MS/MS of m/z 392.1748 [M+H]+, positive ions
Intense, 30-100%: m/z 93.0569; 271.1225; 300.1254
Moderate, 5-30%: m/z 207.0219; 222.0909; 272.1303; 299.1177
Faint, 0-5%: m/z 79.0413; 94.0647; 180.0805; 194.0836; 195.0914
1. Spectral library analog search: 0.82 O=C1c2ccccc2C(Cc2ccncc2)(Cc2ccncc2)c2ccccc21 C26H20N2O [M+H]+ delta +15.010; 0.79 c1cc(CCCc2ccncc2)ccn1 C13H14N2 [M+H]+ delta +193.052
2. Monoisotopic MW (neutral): 391.1685
3. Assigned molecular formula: C26H21N3O
4. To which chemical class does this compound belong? Organoheterocyclic compounds / Indoles and derivatives
5. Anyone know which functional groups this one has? lactam, benzene ring, pyridine
6. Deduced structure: c12ccccc1N(c1ccccc1)C(=O)C2(Cc1ccncc1)Cc1ccncc1
7. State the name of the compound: Linopirdine
8. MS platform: Orbitrap ID-X
9. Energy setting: NCE 45
